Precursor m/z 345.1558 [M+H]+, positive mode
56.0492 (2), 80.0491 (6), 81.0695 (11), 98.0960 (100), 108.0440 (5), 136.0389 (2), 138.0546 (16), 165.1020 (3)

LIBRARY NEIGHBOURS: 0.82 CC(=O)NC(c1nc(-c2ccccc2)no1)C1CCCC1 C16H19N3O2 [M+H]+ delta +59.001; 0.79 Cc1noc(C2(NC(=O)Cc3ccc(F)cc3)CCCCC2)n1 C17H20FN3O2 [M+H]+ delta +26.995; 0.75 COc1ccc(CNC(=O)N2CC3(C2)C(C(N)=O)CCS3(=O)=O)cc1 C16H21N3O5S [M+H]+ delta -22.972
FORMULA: C17H20N4O4
FRAGMENTS: 138.0546 C7H8NO2+, 98.0960 C6H12N+, 81.0695 C6H9+
GROUPS: urea, benzene ring
SMILES: Cc1noc(C2(NC(=O)Nc3ccc4c(c3)OCO4)CCCCC2)n1
INSTRUMENT: Orbitrap ID-X
COLLISION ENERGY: NCE 60
